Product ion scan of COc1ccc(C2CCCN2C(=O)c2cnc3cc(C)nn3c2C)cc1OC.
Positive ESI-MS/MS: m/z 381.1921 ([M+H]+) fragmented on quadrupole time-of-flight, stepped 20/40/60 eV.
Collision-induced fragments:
78.034:2 105.046:4 108.056:4 110.072:11 119.061:7 133.040:2 145.065:4 146.072:16 147.056:2 159.081:2 160.089:9 164.083:5 174.067:100 176.083:23 190.086:4 191.106:20 206.119:26 208.133:7 312.135:5 381.193:74
